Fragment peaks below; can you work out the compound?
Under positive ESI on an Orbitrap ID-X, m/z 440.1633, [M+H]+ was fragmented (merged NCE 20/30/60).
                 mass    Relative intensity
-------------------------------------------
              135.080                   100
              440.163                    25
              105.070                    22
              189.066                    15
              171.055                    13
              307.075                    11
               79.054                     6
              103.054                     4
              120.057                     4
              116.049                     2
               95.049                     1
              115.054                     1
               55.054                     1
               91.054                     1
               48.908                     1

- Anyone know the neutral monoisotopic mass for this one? 439.1566
- Precursor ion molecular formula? C23H26N3O4S+
- Dominant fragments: 171.055 C10H7N2O+; 135.080 C9H11O+; 120.057 C8H8O+; 105.070 C8H9+; 103.054 C8H7+; 79.054 C6H7+
- Write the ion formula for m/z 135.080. C9H11O+
- Going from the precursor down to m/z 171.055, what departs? C13H19NO3S
- Composition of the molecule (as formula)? C23H25N3O4S
- What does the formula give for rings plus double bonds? 13
- Identify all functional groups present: amide; methoxy; benzene ring; pyrazole
- Propose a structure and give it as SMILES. COc1ccc(CCNC(=O)c2cc(-c3ccccc3)n(C3CCS(=O)(=O)C3)n2)cc1
